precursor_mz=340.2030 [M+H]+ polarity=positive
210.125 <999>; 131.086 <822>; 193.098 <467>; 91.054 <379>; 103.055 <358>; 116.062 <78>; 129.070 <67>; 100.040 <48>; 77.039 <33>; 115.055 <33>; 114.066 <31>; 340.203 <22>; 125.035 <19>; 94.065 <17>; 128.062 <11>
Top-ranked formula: C20H25N3O2. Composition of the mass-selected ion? C20H26N3O2+. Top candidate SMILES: O=C(CCc1nnc(C2CCCC2)o1)NC1(c2ccccc2)CCC1. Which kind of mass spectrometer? Bruker timsTOF Pro 2. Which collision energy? 20/40/60 eV combined. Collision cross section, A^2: 190.8.
